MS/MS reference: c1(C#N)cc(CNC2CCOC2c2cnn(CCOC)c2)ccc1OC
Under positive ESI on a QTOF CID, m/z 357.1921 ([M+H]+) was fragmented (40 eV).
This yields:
short:
107.061 [C6H7N2+]; 187.088 [C11H11N2O+]
medium:
91.054 [C7H7+]; 119.050 [C8H7O+]
tall:
146.061 [C9H8NO+]
